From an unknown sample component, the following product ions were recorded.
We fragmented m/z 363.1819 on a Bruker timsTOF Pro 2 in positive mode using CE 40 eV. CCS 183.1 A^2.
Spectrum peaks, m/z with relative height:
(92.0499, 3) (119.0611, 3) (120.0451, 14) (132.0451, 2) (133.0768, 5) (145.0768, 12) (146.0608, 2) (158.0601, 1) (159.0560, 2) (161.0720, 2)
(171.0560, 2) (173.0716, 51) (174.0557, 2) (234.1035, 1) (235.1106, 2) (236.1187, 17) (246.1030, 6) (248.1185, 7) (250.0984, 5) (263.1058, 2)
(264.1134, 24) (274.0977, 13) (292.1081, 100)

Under [M+H]+, neutral M equals 363.1819 - 1.0073 = 362.1746 Da.
My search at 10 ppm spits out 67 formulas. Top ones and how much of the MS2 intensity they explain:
C21H22N4O2 +1.0 ppm, 100%
C13H26N6O4S +2.8 ppm, 73%
C16H23ClN8 +3.3 ppm, 74%
C16H22F4N4O +4.6 ppm, 65%
C14H19FN10O +5.2 ppm, 99%
Candidate C21H22N4O2 preferred (+1.0 ppm, RDBE 13); candidates such as C14H19FN10O achieve the same coverage only with more heteroatom kinds.
With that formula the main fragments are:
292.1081 C17H14N3O2+, loss of pyrrolidine (C4H9N)
264.1134 C16H14N3O+, loss of C5H9NO
236.1187 C15H14N3+, loss of C6H9NO2
173.0716 C10H9N2O+, loss of C11H14N2O
120.0451 C7H6NO+, loss of C14H17N3O
Fragment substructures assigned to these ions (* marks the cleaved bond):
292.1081 *C(=O)c1ccccc1NCc1cc(=O)n2cccc(C)c2n1
264.1134 *c1ccccc1NCc1cc(=O)n2cccc(C)c2n1
173.0716 *Cc1cc(=O)n2cccc(C)c2n1
120.0451 *Nc1ccccc1C(*)=O
Identified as 9-methyl-2-({[2-(pyrrolidine-1-carbonyl)phenyl]amino}methyl)-4H-pyrido[1,2-a]pyrimidin-4-one (C21H22N4O2); SMILES: Cc1cccn2c(=O)cc(CNc3ccccc3C(=O)N3CCCC3)nc12
